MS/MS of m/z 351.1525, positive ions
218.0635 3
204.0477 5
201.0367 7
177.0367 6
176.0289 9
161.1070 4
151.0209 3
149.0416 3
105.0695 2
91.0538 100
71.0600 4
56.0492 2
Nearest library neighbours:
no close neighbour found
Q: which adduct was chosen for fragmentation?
[M+H]+
Neutral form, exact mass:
350.1453
Possible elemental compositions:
C21H22N2OS (-0.2 ppm), C15H25Cl2FN4 (+3.4 ppm), C8H18F4N8O3 (+4.1 ppm); 37 CHNOPSFCl formulas within 5 ppm
State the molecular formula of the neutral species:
C21H22N2OS
Formula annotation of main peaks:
204.0477 C11H10NOS+, 201.0367 C12H9OS+, 177.0367 C10H9OS+, 176.0289 C10H8OS+, 91.0538 C7H7+
IHD?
12
What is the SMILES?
Cc1ccc2scc(N3CCN(Cc4ccccc4)CC3)c(=O)c2c1
Which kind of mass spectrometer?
Orbitrap ID-X
Energy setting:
60% (normalized)
